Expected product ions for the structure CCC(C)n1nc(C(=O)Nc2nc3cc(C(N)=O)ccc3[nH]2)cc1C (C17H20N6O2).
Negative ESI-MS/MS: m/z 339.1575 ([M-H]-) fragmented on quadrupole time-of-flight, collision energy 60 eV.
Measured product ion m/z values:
• 131.049: 3
• 132.056: 35 C7H6N3-
• 157.052: 24 C8H5N4-
• 158.036: 71 C8H4N3O-
• 174.054: 9
• 175.063: 61 C8H7N4O-
• 183.031: 100 C9H3N4O-
• 201.042: 56 C9H5N4O2-
CCS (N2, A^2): 196.6
